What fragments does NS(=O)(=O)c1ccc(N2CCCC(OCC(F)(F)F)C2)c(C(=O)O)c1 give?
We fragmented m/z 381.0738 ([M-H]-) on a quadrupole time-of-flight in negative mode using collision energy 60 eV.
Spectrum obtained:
m/z	Abundance [%]	assignment
68.996	55	CF3-
77.965	4	NO2S-
78.975	3
78.999	4
79.981	10	H2NO2S-
99.006	7	C2H2F3O-
119.061	31
143.062	2
144.069	3
145.077	55
146.060	5	C9H8NO-
183.023	100	C7H7N2O2S-
209.039	53
223.054	2
237.070	19	C11H13N2O2S-
Ion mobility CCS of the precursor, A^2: 184.0
